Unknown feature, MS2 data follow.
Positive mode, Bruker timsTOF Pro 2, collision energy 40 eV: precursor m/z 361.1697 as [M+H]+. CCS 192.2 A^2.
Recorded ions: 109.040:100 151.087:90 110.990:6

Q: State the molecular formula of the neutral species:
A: C18H24N4O2S
Q: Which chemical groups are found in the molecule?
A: amide, piperidine, thiophene, pyrazole
Q: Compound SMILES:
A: Cc1cc(C(=O)N2CCC(NC(=O)c3ccsc3)CC2)nn1C(C)C
